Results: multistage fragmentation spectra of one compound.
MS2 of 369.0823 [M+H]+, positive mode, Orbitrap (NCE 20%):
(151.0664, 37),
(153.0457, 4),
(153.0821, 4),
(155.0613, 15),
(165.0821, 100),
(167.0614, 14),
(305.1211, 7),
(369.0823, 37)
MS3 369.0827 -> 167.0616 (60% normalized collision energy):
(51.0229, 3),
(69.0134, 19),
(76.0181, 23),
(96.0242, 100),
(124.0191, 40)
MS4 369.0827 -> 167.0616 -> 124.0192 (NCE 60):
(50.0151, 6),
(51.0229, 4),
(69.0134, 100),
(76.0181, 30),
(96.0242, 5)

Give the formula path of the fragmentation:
C15H15F2N4O3S+ -(C7H7FN2O2S)-> C8H8FN2O+ -(C2H5N)-> C6H3FNO+
- Elemental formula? C15H14F2N4O3S
- Give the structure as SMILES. C(=O)(NCCN1c2cc(F)ccc2N(C)S1(=O)=O)c1ccncc1F
